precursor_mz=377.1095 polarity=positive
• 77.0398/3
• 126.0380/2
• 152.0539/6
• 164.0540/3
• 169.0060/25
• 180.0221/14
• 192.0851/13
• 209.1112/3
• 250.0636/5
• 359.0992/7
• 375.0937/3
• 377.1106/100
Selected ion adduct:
[M+H]+
Monoisotopic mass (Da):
376.1012
Formula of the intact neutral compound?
C19H21ClN2O2S
Peak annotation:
359.0992 C19H20ClN2OS+, 250.0636 C13H13ClNO2+, 192.0851 C11H14NS+, 180.0221 C9H7ClNO+, 152.0539 C8H10NS+
Unsaturation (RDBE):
10
Structure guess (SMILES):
n1c(C2CCN(Cc3c(Cl)cccc3C(=O)O)CC2)sc2c1CCC2
Substance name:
3-chloro-2-[(4-{4H,5H,6H-cyclopenta[d][1,3]thiazol-2-yl}piperidin-1-yl)methyl]benzoic acid
Instrument:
Bruker timsTOF Pro 2
CE:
20/40/60 eV combined
Collision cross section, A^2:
182.3
